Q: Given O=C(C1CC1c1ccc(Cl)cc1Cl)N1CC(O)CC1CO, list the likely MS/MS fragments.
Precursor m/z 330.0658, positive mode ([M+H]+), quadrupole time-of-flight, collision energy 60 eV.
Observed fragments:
No.,M/Z,Int.
1,82.0659,5.0
2,114.0468,7.8
3,115.0546,100.0
4,143.0496,12.7
5,149.0157,29.2
6,150.0231,18.2
7,158.9767,7.7
8,178.0182,96.6
CCS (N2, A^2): 174.6
